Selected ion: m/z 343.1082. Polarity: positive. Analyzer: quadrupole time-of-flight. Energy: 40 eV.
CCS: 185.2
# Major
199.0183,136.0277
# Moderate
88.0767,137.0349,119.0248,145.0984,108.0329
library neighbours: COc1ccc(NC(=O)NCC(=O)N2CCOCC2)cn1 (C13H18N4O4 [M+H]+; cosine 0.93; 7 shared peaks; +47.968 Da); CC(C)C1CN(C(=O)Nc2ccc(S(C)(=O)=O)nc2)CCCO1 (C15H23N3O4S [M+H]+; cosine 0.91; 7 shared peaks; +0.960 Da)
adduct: [M+H]+
neutral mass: 342.0998
formula: C13H18N4O5S
smiles: CS(=O)(=O)c1ccc(NC(=O)NCC(=O)N2CCOCC2)cn1
